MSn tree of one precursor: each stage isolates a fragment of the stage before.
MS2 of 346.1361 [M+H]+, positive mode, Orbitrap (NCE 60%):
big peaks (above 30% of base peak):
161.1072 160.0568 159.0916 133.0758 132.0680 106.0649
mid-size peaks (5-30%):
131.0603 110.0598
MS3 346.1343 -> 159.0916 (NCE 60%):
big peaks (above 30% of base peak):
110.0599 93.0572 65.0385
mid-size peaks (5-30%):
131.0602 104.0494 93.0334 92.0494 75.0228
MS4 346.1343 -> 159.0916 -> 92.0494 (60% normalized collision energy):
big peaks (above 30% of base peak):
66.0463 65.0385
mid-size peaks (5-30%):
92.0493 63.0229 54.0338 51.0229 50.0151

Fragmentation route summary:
C18H18F2N3O2+ -(C8H7F2NO2)-> C10H11N2+ -(C4H5N)-> C6H6N+
- Which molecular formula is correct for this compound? C18H17F2N3O2
- Give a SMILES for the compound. CCn1cc(NC(=O)Nc2ccc(OC(F)F)cc2)c2ccccc21
